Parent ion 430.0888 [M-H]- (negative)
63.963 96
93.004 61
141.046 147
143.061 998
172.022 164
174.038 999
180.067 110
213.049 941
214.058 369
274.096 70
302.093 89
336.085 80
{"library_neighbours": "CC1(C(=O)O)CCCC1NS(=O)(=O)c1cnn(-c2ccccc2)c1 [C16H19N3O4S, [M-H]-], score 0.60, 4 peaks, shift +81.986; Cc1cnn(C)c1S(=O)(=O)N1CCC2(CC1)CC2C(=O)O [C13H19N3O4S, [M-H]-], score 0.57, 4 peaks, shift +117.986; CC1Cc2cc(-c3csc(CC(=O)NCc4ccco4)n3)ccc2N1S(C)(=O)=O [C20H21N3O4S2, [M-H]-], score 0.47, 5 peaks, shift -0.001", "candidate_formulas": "C20H21N3O4S2 (-2.9 ppm), C13H23Cl2N5O7 (-3.2 ppm), C14H26ClF4NO3S2 (-4.2 ppm), C15H21N5O6S2 (+6.4 ppm), C12H17ClF3N7O5 (+6.7 ppm); 250 CHNOPSFCl formulas within 10 ppm", "formula": "C20H21N3O4S2", "fragments": "336.085 C15H18N3O2S2-; 213.049 C12H9N2S-; 63.963 O2S-", "smiles": "CCS(=O)(=O)N1CCc2cc(-c3csc(CC(=O)NCc4ccco4)n3)ccc21", "instrument": "Bruker timsTOF Pro 2", "collision_energy": "60 eV", "ccs": "205.8"}
